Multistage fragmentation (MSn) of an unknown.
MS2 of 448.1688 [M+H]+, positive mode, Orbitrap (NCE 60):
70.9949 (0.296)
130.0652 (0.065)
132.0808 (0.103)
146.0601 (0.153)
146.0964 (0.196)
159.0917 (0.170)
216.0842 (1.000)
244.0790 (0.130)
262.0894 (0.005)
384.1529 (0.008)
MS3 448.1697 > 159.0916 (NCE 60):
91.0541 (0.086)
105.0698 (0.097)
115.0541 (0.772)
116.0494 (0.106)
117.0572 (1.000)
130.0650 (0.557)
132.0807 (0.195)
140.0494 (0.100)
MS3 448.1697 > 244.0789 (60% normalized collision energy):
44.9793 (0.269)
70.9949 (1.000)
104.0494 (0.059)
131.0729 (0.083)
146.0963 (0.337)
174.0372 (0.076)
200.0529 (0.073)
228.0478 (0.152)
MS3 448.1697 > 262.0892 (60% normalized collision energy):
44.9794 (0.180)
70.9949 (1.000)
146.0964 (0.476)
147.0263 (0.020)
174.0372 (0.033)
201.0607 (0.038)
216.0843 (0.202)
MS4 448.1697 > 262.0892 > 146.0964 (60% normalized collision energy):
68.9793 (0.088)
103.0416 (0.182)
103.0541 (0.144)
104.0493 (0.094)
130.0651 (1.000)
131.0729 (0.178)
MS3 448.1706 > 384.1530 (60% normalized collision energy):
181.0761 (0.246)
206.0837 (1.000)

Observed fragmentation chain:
C25H26N3O3S+ -(C15H15NO3S)-> C10H11N2+
C25H26N3O3S+ -(C11H12N2O2)-> C14H14NOS+
C25H26N3O3S+ -(CH4O3)-> C24H22N3S+
Formula: C25H25N3O3S. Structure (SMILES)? CC(C)c1ccc(-c2nc(CC(=O)NC(Cc3c[nH]c4ccccc34)C(=O)O)cs2)cc1.
